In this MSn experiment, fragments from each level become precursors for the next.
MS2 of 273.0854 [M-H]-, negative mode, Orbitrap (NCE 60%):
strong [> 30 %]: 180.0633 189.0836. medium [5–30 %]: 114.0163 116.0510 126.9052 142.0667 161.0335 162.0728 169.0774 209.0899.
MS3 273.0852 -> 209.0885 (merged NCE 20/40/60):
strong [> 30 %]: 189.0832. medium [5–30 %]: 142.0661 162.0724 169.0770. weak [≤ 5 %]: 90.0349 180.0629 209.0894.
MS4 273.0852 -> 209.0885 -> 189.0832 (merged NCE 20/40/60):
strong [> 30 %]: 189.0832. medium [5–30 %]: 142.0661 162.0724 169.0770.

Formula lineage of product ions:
C12H12F3N2O2- -(CHFO2)-> C11H11F2N2- -(FH)-> C11H10FN2-
1. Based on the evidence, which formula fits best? C12H13F3N2O2
2. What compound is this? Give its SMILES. O=C(O)C1CCN(c2ccc(C(F)(F)F)cn2)CC1
